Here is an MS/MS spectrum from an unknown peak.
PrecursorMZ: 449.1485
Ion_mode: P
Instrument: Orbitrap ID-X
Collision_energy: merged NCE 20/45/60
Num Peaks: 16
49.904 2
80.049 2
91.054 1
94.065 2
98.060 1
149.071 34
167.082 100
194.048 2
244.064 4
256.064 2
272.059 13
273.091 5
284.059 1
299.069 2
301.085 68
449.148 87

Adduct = [M+H]+
Fragments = 301.085 C15H14ClN4O+; 272.059 C14H11ClN3O+; 244.064 C13H11ClN3+; 149.071 C8H9N2O+
Formula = C23H21ClN6O2
Groups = amide, benzene ring, pyrazole, pyrimidine, aryl chloride
Smiles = O=C(c1n[nH]c2c1CCCC2)N1CCc2c(nc3cc(-c4ccccc4Cl)[nH]n3c2=O)C1
